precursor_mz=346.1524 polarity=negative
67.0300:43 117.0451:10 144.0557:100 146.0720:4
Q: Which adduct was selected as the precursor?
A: [M+HCOO]-
Q: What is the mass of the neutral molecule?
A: 301.1539
Q: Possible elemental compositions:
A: C7H21ClFN9O (+0.1 ppm), C15H19N5O2 (+1.1 ppm), C9H21F2N5O4 (-6.5 ppm); 22 CHNOPSFCl formulas within 10 ppm
Q: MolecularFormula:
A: C15H19N5O2
Q: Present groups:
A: urea; pyridine; pyrazole
Q: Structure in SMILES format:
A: O=C(NCc1ccnc(-n2cccn2)c1)NCC1CCOC1
Q: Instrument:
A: Bruker timsTOF Pro 2
Q: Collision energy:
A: 60 eV
Q: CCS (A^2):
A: 189.1
